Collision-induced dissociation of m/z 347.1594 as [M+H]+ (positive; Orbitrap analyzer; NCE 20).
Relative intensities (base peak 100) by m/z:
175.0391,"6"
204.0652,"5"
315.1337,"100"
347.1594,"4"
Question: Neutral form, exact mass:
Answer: 346.1529
Question: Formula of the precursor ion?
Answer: C18H23N2O5+
Question: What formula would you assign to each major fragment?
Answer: 315.1337 C17H19N2O4+, 204.0652 C11H10NO3+, 175.0391 C10H7O3+
Question: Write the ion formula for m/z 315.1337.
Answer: C17H19N2O4+
Question: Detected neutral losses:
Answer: CH4O (methanol) to 315.1337
Question: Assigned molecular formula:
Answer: C18H22N2O5
Question: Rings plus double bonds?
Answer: 9
Question: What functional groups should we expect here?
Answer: amide, methoxy, carbamate, benzene ring, piperidine, furan
Question: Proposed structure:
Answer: COC(=O)N1CCC(CNC(=O)c2cc3cccc(OC)c3o2)CC1
